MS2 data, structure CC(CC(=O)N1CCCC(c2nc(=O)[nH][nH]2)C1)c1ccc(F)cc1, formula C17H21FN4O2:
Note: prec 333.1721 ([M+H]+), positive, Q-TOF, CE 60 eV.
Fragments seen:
ms2 <- data.frame(mz = c(140.0817, 123.0609, 103.0553, 77.0397, 98.0342, 109.0462, 152.0830, 73.0071, 141.0893, 70.0660, 138.0657, 124.0538),
  intensity = c(100, 75, 73, 17, 11, 9, 9, 6, 6, 6, 6, 5),
  ion = c("C6H10N3O+", "C8H8F+", NA, NA, "C3H4N3O+", "C7H6F+", NA, "C6H+", NA, "C4H8N+", "C6H8N3O+", NA))
CCS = 173.3
